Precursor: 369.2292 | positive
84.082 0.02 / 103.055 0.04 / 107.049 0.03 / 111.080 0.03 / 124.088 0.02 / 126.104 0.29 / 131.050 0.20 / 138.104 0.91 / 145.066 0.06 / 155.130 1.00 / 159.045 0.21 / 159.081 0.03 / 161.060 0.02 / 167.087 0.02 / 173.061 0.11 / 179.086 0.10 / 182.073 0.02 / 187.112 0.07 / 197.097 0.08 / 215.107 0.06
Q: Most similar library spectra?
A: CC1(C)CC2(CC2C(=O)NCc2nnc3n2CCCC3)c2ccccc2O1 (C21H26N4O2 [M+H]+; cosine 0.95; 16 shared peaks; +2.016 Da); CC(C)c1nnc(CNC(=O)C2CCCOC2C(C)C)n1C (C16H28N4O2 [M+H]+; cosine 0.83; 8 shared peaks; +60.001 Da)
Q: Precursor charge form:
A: [M+H]+
Q: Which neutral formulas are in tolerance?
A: C21H28N4O2 (+1.9 ppm), C15H33ClN4O4 (+7.8 ppm), C26H28N2 (-9.0 ppm); 41 CHNOPSFCl formulas within 10 ppm
Q: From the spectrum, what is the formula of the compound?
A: C21H28N4O2
Q: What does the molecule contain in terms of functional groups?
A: amide, benzene ring
Q: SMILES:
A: CC(C)c1nnc(CNC(=O)C2CC23CC(C)(C)Oc2ccccc23)n1C
Q: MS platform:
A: Bruker timsTOF Pro 2
Q: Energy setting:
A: 40 eV
Q: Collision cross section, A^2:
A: 196.5
